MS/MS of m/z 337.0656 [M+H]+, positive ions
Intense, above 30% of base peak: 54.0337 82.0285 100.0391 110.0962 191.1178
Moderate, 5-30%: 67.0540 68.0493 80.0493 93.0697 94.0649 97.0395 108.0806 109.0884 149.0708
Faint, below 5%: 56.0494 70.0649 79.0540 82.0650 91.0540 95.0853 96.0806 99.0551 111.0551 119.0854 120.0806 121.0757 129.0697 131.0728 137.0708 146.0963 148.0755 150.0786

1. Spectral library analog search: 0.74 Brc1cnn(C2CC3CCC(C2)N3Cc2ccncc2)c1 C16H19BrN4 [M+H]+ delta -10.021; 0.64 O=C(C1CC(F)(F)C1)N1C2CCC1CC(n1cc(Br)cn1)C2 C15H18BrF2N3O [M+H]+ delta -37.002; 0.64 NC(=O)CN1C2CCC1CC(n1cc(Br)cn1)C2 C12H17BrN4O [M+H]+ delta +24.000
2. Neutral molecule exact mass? 336.0586
3. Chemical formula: C14H17BrN4O
4. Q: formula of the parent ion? C14H18BrN4O+
5. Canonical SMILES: Brc1cnn(C2CC3CCC(C2)N3Cc2cocn2)c1
6. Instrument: Orbitrap ID-X
7. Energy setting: NCE 60%
